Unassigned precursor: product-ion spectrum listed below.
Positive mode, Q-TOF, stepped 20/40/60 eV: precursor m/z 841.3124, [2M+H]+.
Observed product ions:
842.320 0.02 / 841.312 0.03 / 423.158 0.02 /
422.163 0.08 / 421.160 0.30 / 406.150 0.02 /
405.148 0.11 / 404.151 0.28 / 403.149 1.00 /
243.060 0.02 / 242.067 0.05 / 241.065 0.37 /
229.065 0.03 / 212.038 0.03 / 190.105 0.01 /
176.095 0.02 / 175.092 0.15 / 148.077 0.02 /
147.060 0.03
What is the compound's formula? C21H25FN2O4S. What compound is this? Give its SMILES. CN(C)C(=O)c1cccc(S(=O)(=O)N2CCC(O)(Cc3cccc(F)c3)CC2)c1.
